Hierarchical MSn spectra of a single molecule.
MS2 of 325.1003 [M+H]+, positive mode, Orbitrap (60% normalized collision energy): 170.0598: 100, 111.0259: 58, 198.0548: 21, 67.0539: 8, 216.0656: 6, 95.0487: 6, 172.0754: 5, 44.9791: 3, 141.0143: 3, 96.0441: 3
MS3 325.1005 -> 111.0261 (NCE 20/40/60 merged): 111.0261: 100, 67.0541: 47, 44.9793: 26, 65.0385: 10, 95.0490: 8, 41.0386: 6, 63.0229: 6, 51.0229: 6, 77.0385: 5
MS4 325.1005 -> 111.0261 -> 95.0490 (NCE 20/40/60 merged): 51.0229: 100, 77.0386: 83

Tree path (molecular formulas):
C18H17N2O2S+ -(C12H10N2O2)-> C6H7S+
{"formula": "C18H16N2O2S", "smiles": "O=C(NCCc1cccs1)c1cccc(Oc2ccccn2)c1"}
